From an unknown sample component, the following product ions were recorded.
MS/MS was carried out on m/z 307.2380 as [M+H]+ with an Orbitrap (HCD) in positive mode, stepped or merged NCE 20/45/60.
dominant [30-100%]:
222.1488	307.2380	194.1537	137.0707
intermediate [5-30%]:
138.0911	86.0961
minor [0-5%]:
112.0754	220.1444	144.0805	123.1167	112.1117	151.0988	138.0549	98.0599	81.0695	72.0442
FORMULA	C18H30N2O2
GROUPS	amide; ketone; tertiary amine; piperidine
SMILES	CC12CCC(C(=O)NCCN3CCCCC3)(CC1=O)C2(C)C
